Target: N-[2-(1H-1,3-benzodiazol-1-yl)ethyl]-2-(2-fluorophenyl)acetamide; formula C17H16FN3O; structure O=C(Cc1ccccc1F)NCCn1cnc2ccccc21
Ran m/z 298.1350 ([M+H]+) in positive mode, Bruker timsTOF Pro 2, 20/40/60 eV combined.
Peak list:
83.029 / 0.043
109.045 / 0.749 "C7H6F+"
119.061 / 0.172 "C7H7N2+"
180.082 / 1.000 "C10H11FNO+"
298.135 / 0.134 "C17H17FN3O+"
CCS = 162.3
